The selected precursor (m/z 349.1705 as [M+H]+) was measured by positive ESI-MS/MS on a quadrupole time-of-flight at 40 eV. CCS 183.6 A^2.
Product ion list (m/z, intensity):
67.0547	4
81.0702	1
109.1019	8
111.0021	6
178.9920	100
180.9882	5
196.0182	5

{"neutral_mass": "348.1620", "formula": "C17H24N4O2S", "rdbe": "8", "groups": "amide; tertiary amine; thiazole; pyrimidine", "name": "N-{[1-(dimethylamino)cycloheptyl]methyl}-5-oxo-5H-[1,3]thiazolo[3,2-a]pyrimidine-6-carboxamide", "smiles": "CN(C)C1(CNC(=O)c2cnc3sccn3c2=O)CCCCCC1"}
